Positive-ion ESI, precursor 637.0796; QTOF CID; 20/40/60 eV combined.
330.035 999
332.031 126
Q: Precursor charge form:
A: [2M+Na]+
Q: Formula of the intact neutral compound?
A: C13H13N3O2S2
